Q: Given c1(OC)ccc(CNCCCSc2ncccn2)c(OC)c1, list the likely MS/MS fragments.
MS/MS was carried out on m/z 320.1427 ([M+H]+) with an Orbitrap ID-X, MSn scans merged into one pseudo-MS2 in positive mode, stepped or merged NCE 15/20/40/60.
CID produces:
• mz 151.0753 intensity 100 C9H11O2+
• mz 91.0541 intensity 56 C7H7+
• mz 121.0647 intensity 55 C8H9O+
• mz 78.0463 intensity 47 C6H6+
• mz 65.0385 intensity 27
• mz 139.0754 intensity 16 C8H11O2+
• mz 95.0491 intensity 15 C6H7O+
• mz 77.0385 intensity 10 C6H5+
